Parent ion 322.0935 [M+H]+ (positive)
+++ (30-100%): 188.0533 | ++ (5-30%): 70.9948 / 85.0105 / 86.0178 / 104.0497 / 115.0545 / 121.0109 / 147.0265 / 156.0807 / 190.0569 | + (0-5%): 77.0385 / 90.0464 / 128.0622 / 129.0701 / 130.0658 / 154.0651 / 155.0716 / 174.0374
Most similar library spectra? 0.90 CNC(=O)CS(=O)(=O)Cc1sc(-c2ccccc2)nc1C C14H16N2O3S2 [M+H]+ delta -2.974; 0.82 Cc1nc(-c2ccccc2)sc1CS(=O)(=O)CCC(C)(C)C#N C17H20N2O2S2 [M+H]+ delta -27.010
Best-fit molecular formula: C16H19NO2S2
Please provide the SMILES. C1(S(=O)(=O)Cc2sc(-c3ccccc3)nc2C)CCCC1
MS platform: Bruker timsTOF Pro 2
Energy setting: 60 eV
CCS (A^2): 176.6
